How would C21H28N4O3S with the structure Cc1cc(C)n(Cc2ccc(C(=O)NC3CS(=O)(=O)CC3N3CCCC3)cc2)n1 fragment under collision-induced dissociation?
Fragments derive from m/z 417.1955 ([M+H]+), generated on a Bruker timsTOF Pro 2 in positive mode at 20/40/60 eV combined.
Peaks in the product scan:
- +++ (30-100%): 185.108; 213.103; 346.124; 417.197
- ++ (5-30%): 105.034; 107.061; 212.119; 250.054
- + (0-5%): 104.050; 143.074; 257.165
Ion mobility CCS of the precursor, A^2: 210.8
